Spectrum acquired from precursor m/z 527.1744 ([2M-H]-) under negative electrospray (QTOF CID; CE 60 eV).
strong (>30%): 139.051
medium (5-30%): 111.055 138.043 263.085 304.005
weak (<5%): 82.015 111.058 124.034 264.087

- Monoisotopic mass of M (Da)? 264.0910
- Fragment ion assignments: 139.051 C6H7N2O2-; 138.043 C6H6N2O2-; 111.055 C5H7N2O-
- State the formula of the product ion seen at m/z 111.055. C5H7N2O-
- Formula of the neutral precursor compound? C13H13FN2O3
- Compute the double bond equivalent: 8
- What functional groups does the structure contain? lactam; phenol; benzene ring; piperazine; aryl fluoride
- Please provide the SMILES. O=C1NC2(CC2)C(=O)NC1Cc1ccc(O)c(F)c1
- What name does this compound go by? 6-[(3-fluoro-4-hydroxyphenyl)methyl]-4,7-diazaspiro[2.5]octane-5,8-dione
